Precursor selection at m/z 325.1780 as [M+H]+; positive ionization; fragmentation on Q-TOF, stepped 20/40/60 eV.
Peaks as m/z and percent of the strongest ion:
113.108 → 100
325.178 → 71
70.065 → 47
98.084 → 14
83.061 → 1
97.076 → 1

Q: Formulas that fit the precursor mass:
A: C14H29FN2OS2 (+0.6 ppm), C15H29ClO5 (+1.1 ppm), C17H20N6O (+2.7 ppm), C16H25ClN4O (-3.0 ppm); 35 CHNOPSFCl formulas within 10 ppm
Q: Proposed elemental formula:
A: C17H20N6O
Q: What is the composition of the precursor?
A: C17H21N6O+
Q: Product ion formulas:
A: 113.108 C6H13N2+; 98.084 C5H10N2+; 70.065 C4H8N+
Q: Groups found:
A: amide, tertiary amine, nitrile, benzene ring, piperazine, pyrazole
Q: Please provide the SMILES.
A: CN1CCN(CC(=O)Nc2c(C#N)cnn2-c2ccccc2)CC1
